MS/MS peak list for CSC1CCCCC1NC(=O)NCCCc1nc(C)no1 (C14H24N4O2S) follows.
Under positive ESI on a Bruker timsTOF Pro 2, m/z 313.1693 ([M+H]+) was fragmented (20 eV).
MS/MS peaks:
Dominant (above 30% of base peak):
146.101 [C7H16NS+] 142.098 [C6H12N3O+] 125.072 [C6H9N2O+]
Intermediate (5-30%):
313.170 [C14H25N4O2S+] 172.079 [C8H14NOS+] 168.078 [C7H10N3O2+] 129.074 [C7H13S+]
Collision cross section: 176.4
